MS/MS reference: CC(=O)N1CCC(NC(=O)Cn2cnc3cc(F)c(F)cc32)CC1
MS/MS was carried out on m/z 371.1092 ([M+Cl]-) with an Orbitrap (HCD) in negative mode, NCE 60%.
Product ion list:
113.021 48
125.072 5 C6H9N2O-
128.032 18
138.016 10 C7H2F2N-
147.037 12 C8H4FN2-
153.027 27 C7H3F2N2-
165.027 6 C8H3F2N2-
166.035 8 C8H4F2N2-
167.043 100 C8H5F2N2-
183.038 5
